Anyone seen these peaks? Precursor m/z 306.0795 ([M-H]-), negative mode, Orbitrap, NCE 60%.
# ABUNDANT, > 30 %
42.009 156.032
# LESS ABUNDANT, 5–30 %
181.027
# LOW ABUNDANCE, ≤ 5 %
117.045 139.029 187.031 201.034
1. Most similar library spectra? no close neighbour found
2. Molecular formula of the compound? C16H10FN5O
3. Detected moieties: benzene ring, aryl fluoride
4. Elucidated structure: Fc1ccccc1-c1oncc1-c1nnnn1-c1ccccc1
